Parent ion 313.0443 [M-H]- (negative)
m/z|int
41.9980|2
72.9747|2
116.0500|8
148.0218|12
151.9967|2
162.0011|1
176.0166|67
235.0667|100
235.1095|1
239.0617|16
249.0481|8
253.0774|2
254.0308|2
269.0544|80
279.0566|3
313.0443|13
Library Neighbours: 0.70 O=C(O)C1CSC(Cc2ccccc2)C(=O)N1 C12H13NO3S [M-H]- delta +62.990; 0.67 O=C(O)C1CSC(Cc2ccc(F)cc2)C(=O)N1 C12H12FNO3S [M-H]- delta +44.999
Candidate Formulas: C8H15FN4O4S2 (-1.0 ppm), C15H13ClF2O3 (-1.8 ppm), C16H11FN2O2S (-3.0 ppm), C8H10ClF3N6O2 (+3.2 ppm); 43 CHNOPSFCl formulas within 5 ppm
Formula: C16H11FN2O2S
Groups: lactam, thioether, benzene ring, aryl fluoride
Smiles: O=C1CSC2(C(=O)Nc3ccccc32)N1c1cccc(F)c1
Instrument: Orbitrap ID-X
Collision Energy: NCE 30
